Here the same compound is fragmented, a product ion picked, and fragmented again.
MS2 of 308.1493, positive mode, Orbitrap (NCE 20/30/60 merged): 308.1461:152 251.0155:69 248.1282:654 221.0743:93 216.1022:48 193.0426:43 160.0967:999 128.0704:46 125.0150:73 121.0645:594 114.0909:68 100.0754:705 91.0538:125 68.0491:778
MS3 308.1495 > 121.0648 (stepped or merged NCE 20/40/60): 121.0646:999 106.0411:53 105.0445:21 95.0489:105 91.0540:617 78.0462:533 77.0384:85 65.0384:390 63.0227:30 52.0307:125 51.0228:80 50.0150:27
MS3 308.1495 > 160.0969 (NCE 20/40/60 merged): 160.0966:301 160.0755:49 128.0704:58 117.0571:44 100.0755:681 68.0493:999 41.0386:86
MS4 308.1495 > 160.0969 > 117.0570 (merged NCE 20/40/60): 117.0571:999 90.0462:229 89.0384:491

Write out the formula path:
C16H22NO5+ -(C8H13NO4)-> C8H9O+
C16H22NO5+ -(C9H8O2)-> C7H14NO3+
Question: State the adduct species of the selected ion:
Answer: [M+H]+
Question: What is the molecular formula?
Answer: C16H21NO5
Question: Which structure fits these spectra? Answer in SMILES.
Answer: COC(=O)C1CC(OC)CN1C(=O)Cc1cccc(OC)c1
